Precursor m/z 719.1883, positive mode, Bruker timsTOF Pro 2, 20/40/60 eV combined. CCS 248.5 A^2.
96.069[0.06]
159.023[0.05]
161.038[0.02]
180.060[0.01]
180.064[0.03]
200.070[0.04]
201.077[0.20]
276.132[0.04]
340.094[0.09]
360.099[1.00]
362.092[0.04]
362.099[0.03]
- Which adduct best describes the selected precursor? [2M+H]+
- Formula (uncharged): C15H16F3N3O2S
- What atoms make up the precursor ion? C30H33F6N6O4S2+
- Total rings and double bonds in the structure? 8
- Notes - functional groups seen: aniline nitrogen, sulfonamide, benzene ring, pyrazole, trifluoromethyl
- Can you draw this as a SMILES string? Cc1c(S(=O)(=O)N2CCCc3c2cccc3C(F)(F)F)cnn1C
